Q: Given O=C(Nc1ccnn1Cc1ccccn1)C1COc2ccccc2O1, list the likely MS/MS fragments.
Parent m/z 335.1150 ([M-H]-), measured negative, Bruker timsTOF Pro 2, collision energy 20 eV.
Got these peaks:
{93.034, 7}  {121.029, 57}  {149.024, 86}  {225.078, 2}  {335.115, 100}
